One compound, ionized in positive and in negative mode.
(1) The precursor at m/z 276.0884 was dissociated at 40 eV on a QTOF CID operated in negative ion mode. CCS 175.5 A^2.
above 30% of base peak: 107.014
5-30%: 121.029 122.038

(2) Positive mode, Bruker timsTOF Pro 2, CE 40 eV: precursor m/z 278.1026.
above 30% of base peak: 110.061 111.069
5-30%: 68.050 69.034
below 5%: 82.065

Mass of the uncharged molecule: 277.0957 from 276.0884 as [M-H]-; 277.0953 from 278.1026 as [M+H]+.
Formula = C14H15NO5
Fragments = from the [M-H]- precursor, 122.038 C7H6O2-, 121.029 C7H5O2-, 107.014 C6H3O2-
Name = 4-[(4,5-dimethyl-1,3-oxazol-2-yl)methoxy]-3-methoxybenzoic acid
Smiles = COc1cc(C(=O)O)ccc1OCc1nc(C)c(C)o1
